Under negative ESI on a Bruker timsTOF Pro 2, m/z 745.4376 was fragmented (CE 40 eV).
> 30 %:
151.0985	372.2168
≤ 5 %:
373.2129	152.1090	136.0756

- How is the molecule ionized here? [2M-H]-
- Formula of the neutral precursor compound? C18H27N7O2
- Formula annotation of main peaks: 151.0985 C7H11N4-
- Best-matching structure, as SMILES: Cc1cc(NC(=O)NC2CCOC2c2cnn(C(C)C)c2)c(N(C)C)nn1
